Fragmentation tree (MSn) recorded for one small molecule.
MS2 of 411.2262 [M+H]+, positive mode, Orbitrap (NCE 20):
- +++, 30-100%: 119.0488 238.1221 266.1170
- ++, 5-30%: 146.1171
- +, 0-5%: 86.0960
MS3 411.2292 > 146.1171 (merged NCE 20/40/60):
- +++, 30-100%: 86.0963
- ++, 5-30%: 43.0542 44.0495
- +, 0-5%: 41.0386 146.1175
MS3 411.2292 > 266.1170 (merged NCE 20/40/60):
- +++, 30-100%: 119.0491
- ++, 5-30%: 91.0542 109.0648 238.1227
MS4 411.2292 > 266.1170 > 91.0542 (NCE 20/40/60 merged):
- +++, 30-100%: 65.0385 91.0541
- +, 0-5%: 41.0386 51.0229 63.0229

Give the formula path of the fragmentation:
C24H31N2O4+ -(C17H15NO2)-> C7H16NO2+
C24H31N2O4+ -(C7H15NO2)-> C17H16NO2+ -(C10H9NO2)-> C7H7+
- Molecular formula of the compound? C24H30N2O4
- Top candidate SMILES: COC(=O)C(CC(C)C)NC(=O)C(Cc1ccccc1)NC(=O)c1ccc(C)cc1
